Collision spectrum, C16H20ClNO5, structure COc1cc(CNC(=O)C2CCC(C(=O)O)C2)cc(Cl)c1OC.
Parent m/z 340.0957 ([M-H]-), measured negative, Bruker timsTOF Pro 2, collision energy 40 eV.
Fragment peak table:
strong (>30%): 138.056 [C7H8NO2-] 168.993 184.017 [C8H7ClNO2-] 200.108 [C13H14NO-] 266.058 [C13H13ClNO3-] 325.073 [C15H16ClNO5-]
medium (5-30%): 148.040 [C8H6NO2-] 154.991 [C7H4ClO2-] 176.071 [C10H10NO2-] 254.058 [C12H13ClNO3-] 280.075 [C14H15ClNO3-] 340.095 [C16H19ClNO5-]
weak (<5%): 95.049 [C6H7O-] 141.983 182.001 [C8H5ClNO2-] 204.066 [C11H10NO3-] 244.098 [C14H14NO3-] 245.105 [C14H15NO3-] 265.050 274.025 [C14H9ClNO3-]
CCS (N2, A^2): 188.5
